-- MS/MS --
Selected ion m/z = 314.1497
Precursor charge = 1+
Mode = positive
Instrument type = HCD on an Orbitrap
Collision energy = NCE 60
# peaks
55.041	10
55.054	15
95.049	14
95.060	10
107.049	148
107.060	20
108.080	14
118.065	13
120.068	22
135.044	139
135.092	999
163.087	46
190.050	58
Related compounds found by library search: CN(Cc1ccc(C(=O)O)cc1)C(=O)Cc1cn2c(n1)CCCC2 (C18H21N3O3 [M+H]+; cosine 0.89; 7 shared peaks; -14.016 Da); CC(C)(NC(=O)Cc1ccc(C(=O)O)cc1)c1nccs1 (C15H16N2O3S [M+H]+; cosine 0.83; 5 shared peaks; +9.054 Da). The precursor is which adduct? [M+H]+. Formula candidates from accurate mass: C17H19N3O3 (-0.7 ppm), C9H21ClFN7O2 (-1.6 ppm), C11H25Cl2N5O (-3.8 ppm); 18 CHNOPSFCl formulas within 5 ppm. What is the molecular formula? C17H19N3O3. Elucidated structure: O=C(Cc1cn2c(n1)CCCC2)NCc1ccc(C(=O)O)cc1.
